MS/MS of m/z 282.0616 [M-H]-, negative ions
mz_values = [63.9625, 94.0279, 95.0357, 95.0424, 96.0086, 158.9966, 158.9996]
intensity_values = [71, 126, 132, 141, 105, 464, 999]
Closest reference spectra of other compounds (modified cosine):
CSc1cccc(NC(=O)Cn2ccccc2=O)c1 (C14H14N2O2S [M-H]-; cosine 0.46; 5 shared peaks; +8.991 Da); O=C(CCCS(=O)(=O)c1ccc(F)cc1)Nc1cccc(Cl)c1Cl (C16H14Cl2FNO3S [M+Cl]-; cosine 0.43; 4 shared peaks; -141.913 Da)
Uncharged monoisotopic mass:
283.0678
Possible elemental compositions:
C8H18ClN5S2 (-1.2 ppm), C13H14FNO3S (+3.7 ppm), C10H12F3NO5 (+7.5 ppm), C8H17N3O4S2 (+10.0 ppm); 33 CHNOPSFCl formulas within 10 ppm
Determine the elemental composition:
C13H14FNO3S
Elemental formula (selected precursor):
C13H13FNO3S-
What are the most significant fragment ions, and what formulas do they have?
158.9996 C5H5NO3S-; 94.0279 C5H4NO-; 63.9625 O2S-
Unsaturation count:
7
Structure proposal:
Cc1cc(CS(=O)(=O)C(C)c2ccc(F)cc2)on1
Which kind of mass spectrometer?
Bruker timsTOF Pro 2
CE:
20/40/60 eV combined
CCS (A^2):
158.7
